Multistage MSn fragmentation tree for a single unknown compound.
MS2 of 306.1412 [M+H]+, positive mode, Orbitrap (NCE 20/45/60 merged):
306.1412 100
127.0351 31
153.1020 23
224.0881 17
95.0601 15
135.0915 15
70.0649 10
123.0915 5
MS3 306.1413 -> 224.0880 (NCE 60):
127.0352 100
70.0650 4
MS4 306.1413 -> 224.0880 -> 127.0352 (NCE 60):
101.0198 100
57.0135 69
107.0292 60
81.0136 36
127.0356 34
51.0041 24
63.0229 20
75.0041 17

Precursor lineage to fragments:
C16H18F2N3O+ -(C4H6N2)-> C12H12F2NO+ -(C5H7NO)-> C7H5F2+
Q: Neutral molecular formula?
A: C16H17F2N3O
Q: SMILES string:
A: Fc1ccc(CC(=O)N2CC(Cn3cc(C)cn3)C2)c(F)c1
